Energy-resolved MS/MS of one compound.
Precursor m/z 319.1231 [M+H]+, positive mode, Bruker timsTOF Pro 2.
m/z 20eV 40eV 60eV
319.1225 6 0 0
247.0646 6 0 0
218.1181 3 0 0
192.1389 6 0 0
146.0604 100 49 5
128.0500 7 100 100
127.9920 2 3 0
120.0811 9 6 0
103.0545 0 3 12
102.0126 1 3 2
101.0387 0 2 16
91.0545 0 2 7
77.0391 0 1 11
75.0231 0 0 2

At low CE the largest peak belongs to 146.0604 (C9H8NO+); by high CE, 128.0500 (C9H6N+) is largest.
{"fragments": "146.0604 C9H8NO+, 128.0500 C9H6N+, 103.0545 C8H7+, 101.0387 C8H5+, 77.0391 C6H5+", "formula": "C15H18N4O2S", "smiles": "c1(NC(=O)N2CC(c3ccccc3)OCC2(C)C)nncs1", "name": "5,5-dimethyl-2-phenyl-N-(1,3,4-thiadiazol-2-yl)morpholine-4-carboxamide"}
